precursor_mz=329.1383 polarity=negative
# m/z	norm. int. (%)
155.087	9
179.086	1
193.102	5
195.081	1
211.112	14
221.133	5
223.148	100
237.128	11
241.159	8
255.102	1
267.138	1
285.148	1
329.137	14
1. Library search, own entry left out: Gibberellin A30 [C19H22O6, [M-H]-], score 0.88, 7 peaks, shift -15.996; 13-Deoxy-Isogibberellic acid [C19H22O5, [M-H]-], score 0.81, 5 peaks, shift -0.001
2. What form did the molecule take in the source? [M-H]-
3. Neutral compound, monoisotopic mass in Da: 330.1467
4. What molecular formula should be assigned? C19H22O5
5. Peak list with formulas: 237.128 C17H17O-, 223.148 C17H19-, 211.112 C15H15O-
6. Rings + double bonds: 9
7. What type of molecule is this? Diterpenoids
8. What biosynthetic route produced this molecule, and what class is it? Terpenoids / Diterpenoids / Gibberellins
9. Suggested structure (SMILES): C=C1CC23CC1CCC2C12C=CC(O)C(C)(C(=O)O1)C2C3C(=O)O
10. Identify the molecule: Gibberellin A7
11. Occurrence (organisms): Fusarium fujikuroi, Pseudotsuga menziesii
12. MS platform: Orbitrap ID-X, MSn scans merged into one pseudo-MS2
13. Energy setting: merged NCE 20/30/40/60
